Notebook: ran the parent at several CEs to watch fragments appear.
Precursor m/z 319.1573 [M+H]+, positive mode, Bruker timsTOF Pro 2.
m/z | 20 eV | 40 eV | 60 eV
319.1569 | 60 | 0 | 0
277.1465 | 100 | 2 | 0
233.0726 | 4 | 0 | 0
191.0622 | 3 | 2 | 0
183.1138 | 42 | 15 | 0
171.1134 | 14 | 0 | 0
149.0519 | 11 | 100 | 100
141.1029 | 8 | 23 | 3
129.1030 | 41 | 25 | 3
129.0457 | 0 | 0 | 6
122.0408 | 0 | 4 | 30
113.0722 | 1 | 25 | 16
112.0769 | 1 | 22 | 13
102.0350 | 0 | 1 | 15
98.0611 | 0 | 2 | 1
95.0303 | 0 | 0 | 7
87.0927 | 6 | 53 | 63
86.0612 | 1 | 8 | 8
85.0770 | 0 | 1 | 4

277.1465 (C14H18FN4O+) dominates at low energy and 149.0519 (C8H6FN2+) at high energy.
- Which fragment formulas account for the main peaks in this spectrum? 277.1465 C14H18FN4O+, 183.1138 C9H15N2O2+, 171.1134 C8H15N2O2+, 149.0519 C8H6FN2+, 141.1029 C7H13N2O+, 129.1030 C6H13N2O+, 122.0408 C7H5FN+, 113.0722 C5H9N2O+
- Elemental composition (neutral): C16H19FN4O2
- Which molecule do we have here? 2-{[3-(4-acetylpiperazin-1-yl)-3-oxopropyl]amino}-6-fluorobenzonitrile
- Structure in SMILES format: CC(=O)N1CCN(C(=O)CCNc2cccc(F)c2C#N)CC1
